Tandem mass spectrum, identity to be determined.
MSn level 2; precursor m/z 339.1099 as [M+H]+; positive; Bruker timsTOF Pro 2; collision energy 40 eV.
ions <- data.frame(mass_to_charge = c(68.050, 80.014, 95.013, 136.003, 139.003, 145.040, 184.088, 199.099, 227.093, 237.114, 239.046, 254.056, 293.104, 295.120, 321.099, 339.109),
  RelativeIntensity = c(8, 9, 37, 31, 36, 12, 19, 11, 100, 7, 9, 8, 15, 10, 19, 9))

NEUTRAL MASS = 338.1015
PRECURSOR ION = C17H15N4O4+
FRAGMENTS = 321.099 C17H13N4O3+; 293.104 C16H13N4O2+; 227.093 C12H11N4O+; 199.099 C11H11N4+; 184.088 C11H10N3+; 139.003 C6H3O4+; 136.003 C6H2NO3+; 95.013 C5H3O2+
NEUTRAL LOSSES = H2O (water) to 321.099; CH2O2 (formic acid (or H2O + CO)) to 293.104
FORMULA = C17H14N4O4
RDBE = 13
GROUPS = carboxylic acid; amide; benzene ring; furan
SMILES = O=C(O)c1ccc(C(=O)Nc2cccc(-c3nc(C4CC4)n[nH]3)c2)o1
